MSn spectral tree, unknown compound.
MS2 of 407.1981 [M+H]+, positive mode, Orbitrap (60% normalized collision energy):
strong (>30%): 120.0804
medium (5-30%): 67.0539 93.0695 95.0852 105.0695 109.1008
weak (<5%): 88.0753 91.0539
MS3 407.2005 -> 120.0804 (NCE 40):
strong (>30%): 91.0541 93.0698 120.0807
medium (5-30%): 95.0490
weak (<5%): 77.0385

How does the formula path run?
C21H31N2O4S+ -(C13H21NO4S)-> C8H10N+
Question: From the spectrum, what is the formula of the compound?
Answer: C21H30N2O4S
Question: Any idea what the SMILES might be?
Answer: O=C(CC1CC2CCC1C2)NCc1ccccc1CS(=O)(=O)N1CCOCC1
